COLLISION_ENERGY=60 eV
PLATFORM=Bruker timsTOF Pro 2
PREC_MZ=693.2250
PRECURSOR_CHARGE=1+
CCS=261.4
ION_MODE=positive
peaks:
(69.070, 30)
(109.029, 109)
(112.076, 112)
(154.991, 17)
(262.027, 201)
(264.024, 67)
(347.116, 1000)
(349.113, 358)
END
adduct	[2M+H]+
formula	C18H19ClN2O3
fragments	347.116 C18H20ClN2O3+; 262.027 C13H9ClNO3+; 112.076 C6H10NO+; 109.029 C6H5O2+; 69.070 C5H9+
rdbe	10
smiles	Cc1occc1C(=O)Nc1ccc(C(=O)N2CCCCC2)c(Cl)c1
